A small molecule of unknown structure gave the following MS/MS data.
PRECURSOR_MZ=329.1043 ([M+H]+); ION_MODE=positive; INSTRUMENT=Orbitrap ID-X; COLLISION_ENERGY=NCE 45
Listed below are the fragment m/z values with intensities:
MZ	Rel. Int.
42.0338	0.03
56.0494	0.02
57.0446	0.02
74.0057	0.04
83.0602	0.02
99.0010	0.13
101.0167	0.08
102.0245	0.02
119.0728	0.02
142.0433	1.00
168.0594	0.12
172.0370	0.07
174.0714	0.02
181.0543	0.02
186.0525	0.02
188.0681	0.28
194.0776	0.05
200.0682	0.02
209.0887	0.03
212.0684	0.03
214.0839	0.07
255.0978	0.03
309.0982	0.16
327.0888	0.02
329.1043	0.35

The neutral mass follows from [M+H]+ as 329.1043 - 1.0073 = 328.0970 Da.
5 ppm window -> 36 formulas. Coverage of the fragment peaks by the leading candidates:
C9H21N4O5PS 0.0 ppm, 92%
C14H15F3N4S +0.2 ppm, 100%
C12H12N10S +1.0 ppm, 91%
C9H13FN10OS -2.5 ppm, 88%
C11H16F4N4OS -3.3 ppm, 86%
The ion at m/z 309.0982 discriminates the candidates: C14H15F3N4S gives C14H15F2N4S+, while C9H21N4O5PS offers no subformula.
Formula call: C14H15F3N4S | +0.2 ppm | RDBE 8
Consistent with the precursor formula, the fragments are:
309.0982 C14H15F2N4S+, loss of hydrogen fluoride (FH)
188.0681 C9H9F3N+, loss of C5H7N3S
168.0594 C7H10N3S+, loss of C7H6F3N
142.0433 C5H8N3S+, loss of C9H8F3N
99.0010 C3H3N2S+, loss of C11H13F3N2
Here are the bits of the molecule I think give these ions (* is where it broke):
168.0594 *CCN(CC*)c1nnc(C)s1
99.0010 *c1nnc(C)s1
Structure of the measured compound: 1-(5-methyl-1,3,4-thiadiazol-2-yl)-4-[3-(trifluoromethyl)phenyl]piperazine, C14H15F3N4S, Cc1nnc(N2CCN(c3cccc(C(F)(F)F)c3)CC2)s1.
